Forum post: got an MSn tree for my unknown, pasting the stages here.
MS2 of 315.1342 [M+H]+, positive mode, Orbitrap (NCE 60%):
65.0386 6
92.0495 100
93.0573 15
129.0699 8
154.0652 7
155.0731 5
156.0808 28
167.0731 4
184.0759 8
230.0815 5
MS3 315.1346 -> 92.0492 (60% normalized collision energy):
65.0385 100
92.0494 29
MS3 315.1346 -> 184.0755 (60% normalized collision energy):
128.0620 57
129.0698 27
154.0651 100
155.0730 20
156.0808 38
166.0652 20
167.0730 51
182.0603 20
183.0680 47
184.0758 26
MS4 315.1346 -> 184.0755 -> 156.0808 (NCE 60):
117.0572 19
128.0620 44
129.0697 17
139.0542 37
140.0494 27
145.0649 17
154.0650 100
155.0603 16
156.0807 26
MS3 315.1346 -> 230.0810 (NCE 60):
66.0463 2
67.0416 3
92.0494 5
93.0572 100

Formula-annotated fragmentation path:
C17H19N2O4+ -(C11H13NO4)-> C6H6N+
C17H19N2O4+ -(C5H9NO3)-> C12H10NO+ -(CO)-> C11H10N+
Formula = C17H18N2O4
Smiles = CC(C)(NC(=O)c1cccc(OCc2cccnc2)c1)C(=O)O
